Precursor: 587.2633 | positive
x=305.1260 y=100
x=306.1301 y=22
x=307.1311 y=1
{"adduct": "[2M+Na]+", "formula": "C17H18N2O2", "precursor_ion": "C34H36N4NaO4+", "fragments": "305.1260 C17H18N2NaO2+", "rdbe": "10", "instrument": "Bruker timsTOF Pro 2", "collision_energy": "stepped 20/40/60 eV", "ccs": "255.0"}
